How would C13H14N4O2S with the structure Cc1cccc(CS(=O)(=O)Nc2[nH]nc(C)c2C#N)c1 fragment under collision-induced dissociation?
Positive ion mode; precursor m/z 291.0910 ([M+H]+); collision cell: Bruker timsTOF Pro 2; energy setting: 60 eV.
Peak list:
|Peak m/z|intensity %|assignment|
|---:|---:|---:|
|77.039|76|C6H5+|
|77.050|19||
|79.054|100|C6H7+|
|103.054|53|C8H7+|
|103.057|13||
|105.068|55|C8H9+|
|107.049|12||
|108.056|12|C5H6N3+|
|129.073|4||
|135.067|12||
Collision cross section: 162.8
